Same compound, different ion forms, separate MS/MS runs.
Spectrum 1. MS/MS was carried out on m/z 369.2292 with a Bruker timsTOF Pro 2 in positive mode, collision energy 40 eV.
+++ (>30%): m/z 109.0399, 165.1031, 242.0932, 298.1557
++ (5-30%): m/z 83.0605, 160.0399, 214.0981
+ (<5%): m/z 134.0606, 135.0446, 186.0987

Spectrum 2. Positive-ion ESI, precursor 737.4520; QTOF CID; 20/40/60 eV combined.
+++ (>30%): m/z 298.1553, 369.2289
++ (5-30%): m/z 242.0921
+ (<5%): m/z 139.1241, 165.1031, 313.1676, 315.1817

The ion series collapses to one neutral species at 368.2219 from 369.2292 as [M+H]+; 368.2224 from 737.4520 as [2M+H]+.
Q: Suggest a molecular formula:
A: C21H28N4O2
Q: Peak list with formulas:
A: from the [2M+H]+ precursor, 369.2289 C21H29N4O2+, 315.1817 C17H23N4O2+, 298.1553 C17H20N3O2+, 242.0921 C13H12N3O2+, 165.1031 C9H13N2O+
Q: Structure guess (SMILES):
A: C1CC1CNC(=O)c1ccc(C)c(NC(=O)c2cnn(C(C)CC)c2C)c1
